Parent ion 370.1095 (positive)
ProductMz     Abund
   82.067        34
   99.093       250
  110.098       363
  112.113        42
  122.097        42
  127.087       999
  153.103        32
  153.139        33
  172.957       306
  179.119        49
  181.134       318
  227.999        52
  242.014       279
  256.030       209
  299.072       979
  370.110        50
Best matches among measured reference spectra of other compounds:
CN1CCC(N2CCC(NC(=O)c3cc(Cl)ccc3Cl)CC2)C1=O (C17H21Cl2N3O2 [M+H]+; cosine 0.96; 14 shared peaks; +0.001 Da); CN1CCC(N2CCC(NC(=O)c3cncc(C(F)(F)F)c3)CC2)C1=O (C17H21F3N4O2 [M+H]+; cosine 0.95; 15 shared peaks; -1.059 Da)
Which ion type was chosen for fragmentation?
[M+H]+
Which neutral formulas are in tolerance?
C15H17ClF5N3 (-2.4 ppm), C17H21Cl2N3O2 (+3.1 ppm), C9H18F3N3O9 (+7.3 ppm), C11H20ClN5O7 (-7.9 ppm); 119 CHNOPSFCl formulas within 10 ppm
Molecular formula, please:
C17H21Cl2N3O2
Assign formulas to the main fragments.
299.072 C14H17Cl2N2O+, 181.134 C10H17N2O+, 172.957 C7H3Cl2O+, 127.087 C6H11N2O+, 110.098 C7H12N+
Which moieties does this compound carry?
amide, lactam, tertiary amine, benzene ring, piperidine, aryl chloride
What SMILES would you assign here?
CN1CCC(N2CCC(NC(=O)c3cc(Cl)cc(Cl)c3)CC2)C1=O
Which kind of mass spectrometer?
Bruker timsTOF Pro 2
Collision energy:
40 eV
